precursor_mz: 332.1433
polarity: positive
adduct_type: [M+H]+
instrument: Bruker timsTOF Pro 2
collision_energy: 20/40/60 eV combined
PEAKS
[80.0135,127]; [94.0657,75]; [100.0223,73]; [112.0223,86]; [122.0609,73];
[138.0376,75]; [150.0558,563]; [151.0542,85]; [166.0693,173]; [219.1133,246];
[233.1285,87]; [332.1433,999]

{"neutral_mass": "331.1354", "precursor_ion": "C17H22N3O2S+", "fragments": "219.1133 C12H15N2O2+; 166.0693 C9H12NS+; 150.0558 C8H8NO2+", "formula": "C17H21N3O2S", "rdbe": "9", "groups": "amide; piperidine; thiazole", "smiles": "Cc1csc(C2CCCCN2C(=O)c2onc3c2CCCC3)n1"}
